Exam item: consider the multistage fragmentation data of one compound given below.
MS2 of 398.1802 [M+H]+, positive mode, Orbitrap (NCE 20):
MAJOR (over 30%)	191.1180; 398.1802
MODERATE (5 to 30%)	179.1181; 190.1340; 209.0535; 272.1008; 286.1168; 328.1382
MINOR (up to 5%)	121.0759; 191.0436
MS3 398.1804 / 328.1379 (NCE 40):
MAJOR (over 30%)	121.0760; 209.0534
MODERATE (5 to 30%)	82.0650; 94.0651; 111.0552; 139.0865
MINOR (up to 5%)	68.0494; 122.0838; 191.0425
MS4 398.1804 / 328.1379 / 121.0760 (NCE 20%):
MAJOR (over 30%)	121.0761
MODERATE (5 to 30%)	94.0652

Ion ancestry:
C18H23F3N5O2+, minus C4H6O gives C14H17F3N5O+, minus C7H8F3N3O gives C7H9N2+
formula	C18H22F3N5O2
smiles	CC(C)c1nnc(C23CCC2CCN3C(=O)c2ccn(CCC(F)(F)F)n2)o1
